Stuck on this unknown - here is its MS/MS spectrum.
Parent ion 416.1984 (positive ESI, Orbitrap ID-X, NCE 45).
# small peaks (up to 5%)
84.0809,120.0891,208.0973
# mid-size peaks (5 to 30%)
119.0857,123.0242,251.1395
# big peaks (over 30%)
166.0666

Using [M+H]+, the arithmetic 416.1984 - 1.0073 gives 415.1911 Da for M.
Formula: C22H26FN3O4, +0.9 ppm, RDBE 11 (one of 52 candidates at 5 ppm).
Fragment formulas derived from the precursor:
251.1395 C13H19N2O3+, loss of C9H8FNO
208.0973 C11H14NO3+, loss of C11H13FN2O
166.0666 C9H9FNO+, loss of C13H18N2O3
123.0242 C7H4FO+, loss of C15H23N3O3
Compound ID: Flesinoxan; molecular formula C22H26FN3O4; SMILES O=C(NCCN1CCN(c2cccc3c2OCC(CO)O3)CC1)c1ccc(F)cc1
Be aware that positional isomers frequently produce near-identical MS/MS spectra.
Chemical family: Piperazines
